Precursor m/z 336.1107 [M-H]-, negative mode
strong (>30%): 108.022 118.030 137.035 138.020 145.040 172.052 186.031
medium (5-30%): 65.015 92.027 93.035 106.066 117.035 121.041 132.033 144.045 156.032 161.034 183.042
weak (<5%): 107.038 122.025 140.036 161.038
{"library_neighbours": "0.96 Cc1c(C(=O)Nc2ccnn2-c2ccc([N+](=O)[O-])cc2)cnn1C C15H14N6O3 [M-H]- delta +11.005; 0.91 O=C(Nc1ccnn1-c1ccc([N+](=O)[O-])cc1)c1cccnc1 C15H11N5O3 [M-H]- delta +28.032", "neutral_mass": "337.1175", "candidate_formulas": "C9H17ClFN9O2 (+0.6 ppm), C17H15N5O3 (+1.4 ppm), C15H17F2N5S (+2.1 ppm); 59 CHNOPSFCl formulas within 10 ppm", "formula": "C17H15N5O3", "fragments": "186.031 C9H4N3O2-; 172.052 C9H6N3O-; 118.030 C7H4NO-; 117.035 C8H5O-; 108.022 C4H2N3O-; 106.066 C7H8N-; 92.027 C4H2N3-; 65.015 C3HN2-", "rdbe": "13", "smiles": "Cc1ccc(C(=O)Nc2ccnn2-c2ccc([N+](=O)[O-])cc2)c(C)n1", "instrument": "Bruker timsTOF Pro 2", "collision_energy": "60 eV", "ccs": "180.5"}
